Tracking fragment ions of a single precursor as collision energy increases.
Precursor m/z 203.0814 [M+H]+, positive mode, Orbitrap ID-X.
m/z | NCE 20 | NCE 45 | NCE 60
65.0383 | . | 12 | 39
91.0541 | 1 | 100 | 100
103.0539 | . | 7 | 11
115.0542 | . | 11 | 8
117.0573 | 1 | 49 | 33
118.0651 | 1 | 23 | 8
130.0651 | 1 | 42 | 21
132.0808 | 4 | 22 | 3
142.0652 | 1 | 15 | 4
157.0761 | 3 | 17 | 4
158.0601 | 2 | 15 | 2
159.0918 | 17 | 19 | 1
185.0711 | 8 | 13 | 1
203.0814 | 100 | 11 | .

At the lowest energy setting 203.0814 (C11H11N2O2+) is the base peak; at the highest, 91.0541 (C7H7+) is.
Fragments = 185.0711 C11H9N2O+; 159.0918 C10H11N2+; 157.0761 C10H9N2+; 142.0652 C10H8N+; 91.0541 C7H7+
Formula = C11H10N2O2
Smiles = Cc1ccccc1-n1cc(C(=O)O)cn1
